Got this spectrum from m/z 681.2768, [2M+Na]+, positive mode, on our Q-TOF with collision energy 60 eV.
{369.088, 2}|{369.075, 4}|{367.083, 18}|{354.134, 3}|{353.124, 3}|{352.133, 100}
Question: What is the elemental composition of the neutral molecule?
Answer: C19H20FNO3
Question: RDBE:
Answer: 10
Question: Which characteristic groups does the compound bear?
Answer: amide; methoxy; benzene ring; aryl fluoride
Question: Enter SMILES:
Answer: COc1ccc(CC(=O)NC2CCc3cc(F)ccc32)cc1OC
